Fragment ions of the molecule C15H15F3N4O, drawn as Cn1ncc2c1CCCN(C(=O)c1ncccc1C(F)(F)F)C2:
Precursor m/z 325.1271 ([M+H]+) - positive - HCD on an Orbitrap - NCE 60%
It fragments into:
56.0492 (3, C3H6N+), 68.0491 (4, C4H6N+), 82.0648 (3, C5H8N+), 109.0757 (100, C6H9N2+), 144.0253 (6), 146.0209 (23, C6H3F3N+)
